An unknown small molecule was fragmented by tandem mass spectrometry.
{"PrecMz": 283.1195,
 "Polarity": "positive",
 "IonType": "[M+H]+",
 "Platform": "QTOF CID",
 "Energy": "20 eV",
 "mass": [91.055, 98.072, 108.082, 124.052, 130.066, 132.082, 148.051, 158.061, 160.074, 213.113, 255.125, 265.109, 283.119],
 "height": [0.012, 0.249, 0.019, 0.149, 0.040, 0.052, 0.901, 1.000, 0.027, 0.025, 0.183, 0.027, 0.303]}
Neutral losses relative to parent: CO (carbon monoxide) to 255.125. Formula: C15H14N4O2. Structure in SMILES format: Cc1ccc(-c2cc(C(=O)Nc3cc(C)n[nH]3)on2)cc1. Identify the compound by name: N-(3-methyl-1H-pyrazol-5-yl)-3-(4-methylphenyl)-1,2-oxazole-5-carboxamide.
